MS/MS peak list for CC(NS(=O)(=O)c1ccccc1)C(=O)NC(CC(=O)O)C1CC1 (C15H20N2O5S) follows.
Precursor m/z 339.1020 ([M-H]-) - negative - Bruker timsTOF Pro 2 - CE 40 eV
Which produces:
mz 77.040 abundance 11 annotation C6H5-; mz 92.051 abundance 12 annotation C6H6N-; mz 93.035 abundance 4 annotation C6H5O-; mz 141.002 abundance 100 annotation C6H5O2S-; mz 156.012 abundance 98 annotation C6H6NO2S-
mz 163.088 abundance 17 annotation C9H11N2O-; mz 182.028 abundance 20 annotation C8H8NO2S-; mz 184.043 abundance 4 annotation C8H10NO2S-; mz 227.050 abundance 65 annotation C9H11N2O3S-
CCS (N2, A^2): 173.8
